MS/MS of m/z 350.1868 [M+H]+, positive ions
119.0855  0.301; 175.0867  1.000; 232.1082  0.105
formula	C21H23N3O2
fragments	232.1082 C12H14N3O2+, 175.0867 C10H11N2O+, 119.0855 C9H11+
groups	urea, benzene ring
smiles	c1ccccc1-c1cc(CNC(=O)N(C)C(C)c2ccc(C)cc2)no1
instrument	Orbitrap ID-X
collision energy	NCE 15%
